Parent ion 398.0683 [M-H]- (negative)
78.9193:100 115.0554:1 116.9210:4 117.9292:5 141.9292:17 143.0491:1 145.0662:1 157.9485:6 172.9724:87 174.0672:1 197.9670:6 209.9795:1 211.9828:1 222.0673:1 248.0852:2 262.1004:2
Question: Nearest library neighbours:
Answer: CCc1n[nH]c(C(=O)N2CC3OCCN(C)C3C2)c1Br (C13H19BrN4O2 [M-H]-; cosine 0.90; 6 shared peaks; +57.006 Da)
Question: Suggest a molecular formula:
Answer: C17H20BrF2N3O
Question: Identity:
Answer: 4-bromo-N-(1,1-difluoro-4-phenylbutan-2-yl)-3-ethyl-N-methyl-1H-pyrazole-5-carboxamide
Question: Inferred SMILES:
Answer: CCc1n[nH]c(C(=O)N(C)C(CCc2ccccc2)C(F)F)c1Br
Question: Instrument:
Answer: Bruker timsTOF Pro 2
Question: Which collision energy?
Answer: 60 eV
Question: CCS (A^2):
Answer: 180.7
